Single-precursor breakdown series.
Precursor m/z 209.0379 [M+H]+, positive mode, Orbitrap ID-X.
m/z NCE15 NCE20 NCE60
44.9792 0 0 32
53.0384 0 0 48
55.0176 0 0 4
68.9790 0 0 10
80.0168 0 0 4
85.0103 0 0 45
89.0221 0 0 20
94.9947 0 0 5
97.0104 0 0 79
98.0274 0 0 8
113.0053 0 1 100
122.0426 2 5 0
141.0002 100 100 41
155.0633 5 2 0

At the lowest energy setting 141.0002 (C6H5O2S+) is the base peak; at the highest, 113.0053 (C5H5OS+) is.
formula: C9H8N2O2S
smiles: O=C(O)c1ccc(Cn2cccn2)s1
name: 5-(1H-pyrazol-1-ylmethyl)thiophene-2-carboxylic acid
